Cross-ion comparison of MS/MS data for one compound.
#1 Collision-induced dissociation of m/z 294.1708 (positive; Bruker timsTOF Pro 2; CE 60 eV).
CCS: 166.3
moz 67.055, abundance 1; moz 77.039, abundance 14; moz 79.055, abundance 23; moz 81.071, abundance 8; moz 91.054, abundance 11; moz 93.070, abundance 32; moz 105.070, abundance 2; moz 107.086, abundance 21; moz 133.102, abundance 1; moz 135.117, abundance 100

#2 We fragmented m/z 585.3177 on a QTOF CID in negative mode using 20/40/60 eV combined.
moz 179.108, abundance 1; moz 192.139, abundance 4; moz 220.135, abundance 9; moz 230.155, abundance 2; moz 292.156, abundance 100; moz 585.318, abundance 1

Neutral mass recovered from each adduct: 293.1635 from 294.1708 as [M+H]+, 293.1625 from 585.3177 as [2M-H]-.
Q: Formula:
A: C16H23NO4
Q: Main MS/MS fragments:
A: from the [2M-H]- precursor, 292.156 C16H22NO4-, 220.135 C13H18NO2-, 192.139 C12H18NO-
Q: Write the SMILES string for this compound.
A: O=C(O)C1CC(O)CN1C(=O)C12CC3CC(CC(C3)C1)C2
